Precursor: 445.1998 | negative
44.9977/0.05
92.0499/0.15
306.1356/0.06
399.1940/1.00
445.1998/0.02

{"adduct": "[M+HCOO]-", "neutral_mass": "400.2012", "candidate_formulas": "C23H24N6O (+1.1 ppm), C16H34Cl2N4O3 (+2.0 ppm), C19H32N2O5S (-4.0 ppm); 45 CHNOPSFCl formulas within 5 ppm", "formula": "C23H24N6O", "fragments": "399.1940 C23H23N6O-, 306.1356 C17H16N5O-, 92.0499 C6H6N-", "neutral_losses": "CH2O2 (formic acid from the adduct) to 399.1940", "smiles": "O=C(Nc1ccccc1)N1CCC(Nc2nc(-c3cccnc3)nc3c2CCC3)C1", "instrument": "Orbitrap ID-X", "collision_energy": "NCE 15"}
